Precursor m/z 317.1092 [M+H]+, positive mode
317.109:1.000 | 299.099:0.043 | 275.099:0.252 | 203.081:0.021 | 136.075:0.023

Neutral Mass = 316.1023
Formula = C17H14F2N2O2
Smiles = c1(F)cccc(F)c1C(=O)Nc1ccc2c(c1)N(C(C)=O)CC2
Instrument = Orbitrap ID-X
Collision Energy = NCE 20
